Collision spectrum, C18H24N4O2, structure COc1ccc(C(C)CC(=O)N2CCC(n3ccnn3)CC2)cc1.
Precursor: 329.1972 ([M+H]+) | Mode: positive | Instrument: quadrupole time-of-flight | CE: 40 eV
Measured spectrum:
strong (>30%): 84.0804 [C5H10N+] 135.0807 [C9H11O+]
medium (5-30%): 105.0701 [C8H9+]
weak (<5%): 79.0538 [C6H7+] 103.0548 [C8H7+] 120.0570 [C6H6N3+] 153.1137 [C7H13N4+]
